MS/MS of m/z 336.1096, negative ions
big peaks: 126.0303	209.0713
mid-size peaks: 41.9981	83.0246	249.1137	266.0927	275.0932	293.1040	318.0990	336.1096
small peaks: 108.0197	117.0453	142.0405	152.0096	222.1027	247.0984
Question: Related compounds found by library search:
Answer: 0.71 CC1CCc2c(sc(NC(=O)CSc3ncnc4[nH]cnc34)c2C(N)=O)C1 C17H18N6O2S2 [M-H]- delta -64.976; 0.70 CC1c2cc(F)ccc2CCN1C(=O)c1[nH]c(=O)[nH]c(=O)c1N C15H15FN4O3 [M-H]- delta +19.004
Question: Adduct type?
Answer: [M-H]-
Question: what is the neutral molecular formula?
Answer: C17H15N5O3
Question: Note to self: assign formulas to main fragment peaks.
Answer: 318.0990 C17H12N5O2-, 275.0932 C16H11N4O-, 209.0713 C13H9N2O-, 126.0303 C4H4N3O2-, 41.9981 CNO-
Question: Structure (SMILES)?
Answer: Nc1c(C(=O)Nc2ccccc2Nc2ccccc2)[nH]c(=O)[nH]c1=O
Question: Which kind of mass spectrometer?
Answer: Orbitrap ID-X
Question: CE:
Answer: NCE 30%
